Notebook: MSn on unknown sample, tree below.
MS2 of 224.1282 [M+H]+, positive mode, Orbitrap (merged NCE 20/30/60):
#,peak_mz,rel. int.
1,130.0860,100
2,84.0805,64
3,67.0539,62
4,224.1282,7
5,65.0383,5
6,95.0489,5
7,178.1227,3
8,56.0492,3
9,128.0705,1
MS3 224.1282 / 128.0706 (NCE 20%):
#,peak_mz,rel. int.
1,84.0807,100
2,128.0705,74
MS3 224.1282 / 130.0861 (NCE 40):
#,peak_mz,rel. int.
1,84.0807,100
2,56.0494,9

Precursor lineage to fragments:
C12H18NO3+, minus C6H8O gives C6H10NO2+
C12H18NO3+, minus C6H6O gives C6H12NO2+
1. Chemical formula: C12H17NO3
2. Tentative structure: O=C(O)C1CCCCN1C(=O)C1CC=CC1
